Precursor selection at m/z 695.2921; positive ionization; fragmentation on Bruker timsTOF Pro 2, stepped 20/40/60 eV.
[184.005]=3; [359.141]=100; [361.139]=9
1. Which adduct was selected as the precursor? [2M+Na]+
2. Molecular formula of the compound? C17H24N2O3S
3. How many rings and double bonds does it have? 7
4. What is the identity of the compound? N-(1,1-dioxo-1lambda6-thiolan-3-yl)-4-(2-methylphenyl)piperidine-1-carboxamide
5. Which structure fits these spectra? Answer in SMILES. C1CC(c2ccccc2C)CCN1C(=O)NC1CCS(=O)(=O)C1
